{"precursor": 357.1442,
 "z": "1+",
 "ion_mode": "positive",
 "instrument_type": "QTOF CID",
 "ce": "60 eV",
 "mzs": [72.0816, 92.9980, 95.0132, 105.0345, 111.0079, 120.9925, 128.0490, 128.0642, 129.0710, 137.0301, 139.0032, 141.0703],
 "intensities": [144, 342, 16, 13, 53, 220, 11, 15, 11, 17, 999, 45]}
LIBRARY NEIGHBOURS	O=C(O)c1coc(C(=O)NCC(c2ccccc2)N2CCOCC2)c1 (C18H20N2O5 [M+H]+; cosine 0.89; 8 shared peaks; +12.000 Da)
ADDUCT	[M+H]+
CANDIDATE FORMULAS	C17H22F2N2O2S (-0.2 ppm), C19H20N2O5 (-0.8 ppm), C13H21N6O4P (+2.1 ppm), C15H21F5N2S (+6.6 ppm), C18H21N4O2P (-9.2 ppm); 82 CHNOPSFCl formulas within 10 ppm
FORMULA	C19H20N2O5
RDBE	11
SMILES	C1CCCN1C(=O)C(Cc1ccccc1)NC(=O)c1cc(C(=O)O)co1
NAME	5-{[1-oxo-3-phenyl-1-(pyrrolidin-1-yl)propan-2-yl]carbamoyl}furan-3-carboxylic acid
